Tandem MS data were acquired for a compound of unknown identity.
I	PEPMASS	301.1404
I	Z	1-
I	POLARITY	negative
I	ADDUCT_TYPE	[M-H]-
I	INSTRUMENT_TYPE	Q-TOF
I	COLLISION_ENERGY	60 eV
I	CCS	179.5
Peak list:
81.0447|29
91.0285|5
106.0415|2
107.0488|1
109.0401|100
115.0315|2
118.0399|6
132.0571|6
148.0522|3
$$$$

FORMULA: C14H18N6O2
SMILES: Cc1cc(C(=O)N2CCN(C)C(c3ncc[nH]3)C2)nc(O)n1
